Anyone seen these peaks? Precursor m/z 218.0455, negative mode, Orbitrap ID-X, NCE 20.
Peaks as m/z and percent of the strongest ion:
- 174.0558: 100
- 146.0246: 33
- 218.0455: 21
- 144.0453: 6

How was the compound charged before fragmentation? [M-H]-
Precursor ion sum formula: C11H8NO4-
Major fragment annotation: 174.0558 C10H8NO2-; 146.0246 C8H4NO2-; 144.0453 C9H6NO-
Molecular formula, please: C11H9NO4
What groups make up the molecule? carboxylic acid; benzene ring; indole
Give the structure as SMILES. O=C(O)c1cc2cc3c(cc2[nH]1)OCCO3
